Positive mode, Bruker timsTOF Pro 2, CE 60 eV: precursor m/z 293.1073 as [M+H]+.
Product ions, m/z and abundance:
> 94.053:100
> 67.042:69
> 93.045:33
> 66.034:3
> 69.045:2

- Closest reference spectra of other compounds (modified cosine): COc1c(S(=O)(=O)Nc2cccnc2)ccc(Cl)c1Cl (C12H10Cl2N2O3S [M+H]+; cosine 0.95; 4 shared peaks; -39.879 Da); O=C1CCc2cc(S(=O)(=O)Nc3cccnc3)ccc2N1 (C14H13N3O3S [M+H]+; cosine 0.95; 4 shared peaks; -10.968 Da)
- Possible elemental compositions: C13H16N4O2S (+2.1 ppm), C10H14F6N2O (-3.5 ppm), C7H19Cl2FN6O (+6.4 ppm), C15H14F2N2O2 (-7.9 ppm); 39 CHNOPSFCl formulas within 10 ppm
- What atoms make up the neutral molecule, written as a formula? C13H16N4O2S
- Peak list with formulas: 94.053 C5H6N2+, 93.045 C5H5N2+
- Which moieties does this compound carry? sulfonamide; pyridine; pyrazole
- SMILES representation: O=S(=O)(Nc1cccnc1)c1cnn(C2CCCC2)c1
- Common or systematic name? 1-cyclopentyl-N-(pyridin-3-yl)-1H-pyrazole-4-sulfonamide
